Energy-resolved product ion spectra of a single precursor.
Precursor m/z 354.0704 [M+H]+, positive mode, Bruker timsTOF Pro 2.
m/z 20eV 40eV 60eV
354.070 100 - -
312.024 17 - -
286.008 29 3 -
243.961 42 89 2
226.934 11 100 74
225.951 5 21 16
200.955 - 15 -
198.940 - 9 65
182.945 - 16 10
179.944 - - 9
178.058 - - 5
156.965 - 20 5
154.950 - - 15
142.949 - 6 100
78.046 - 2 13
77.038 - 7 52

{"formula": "C16H20BrNO3", "smiles": "CC(C)N(CC1CCC1)C(=O)c1cc(Br)cc(C(=O)O)c1"}
